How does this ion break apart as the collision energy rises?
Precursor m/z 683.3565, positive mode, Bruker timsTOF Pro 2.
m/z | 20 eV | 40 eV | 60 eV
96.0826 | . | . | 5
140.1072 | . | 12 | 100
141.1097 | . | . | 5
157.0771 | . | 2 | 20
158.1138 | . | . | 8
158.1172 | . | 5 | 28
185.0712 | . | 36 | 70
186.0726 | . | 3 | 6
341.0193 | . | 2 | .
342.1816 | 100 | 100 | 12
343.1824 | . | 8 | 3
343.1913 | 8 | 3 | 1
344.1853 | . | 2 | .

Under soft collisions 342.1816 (C19H24N3O3+) leads; under hard collisions 140.1072 (C8H14NO+) leads.
- Precursor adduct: [2M+H]+
- Formula: C19H23N3O3
- Structure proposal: O=C(O)CCC1CCCN(C(=O)Cc2ccc(-n3cccn3)cc2)C1
